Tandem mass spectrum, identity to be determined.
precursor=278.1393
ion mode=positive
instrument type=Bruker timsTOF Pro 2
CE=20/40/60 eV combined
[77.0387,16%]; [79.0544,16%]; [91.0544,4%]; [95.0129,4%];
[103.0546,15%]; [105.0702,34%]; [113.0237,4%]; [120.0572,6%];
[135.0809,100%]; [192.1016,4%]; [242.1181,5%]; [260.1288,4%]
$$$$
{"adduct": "[M+H]+", "precursor_ion": "C15H20NO4+", "fragments": "135.0809 C9H11O+; 105.0702 C8H9+; 103.0546 C8H7+; 79.0544 C6H7+; 77.0387 C6H5+", "formula": "C15H19NO4", "groups": "carboxylic acid, amide, methoxy, benzene ring", "name": "1-{[2-(2-methoxyphenyl)ethyl](methyl)carbamoyl}cyclopropane-1-carboxylic acid", "smiles": "COc1ccccc1CCN(C)C(=O)C1(C(=O)O)CC1"}
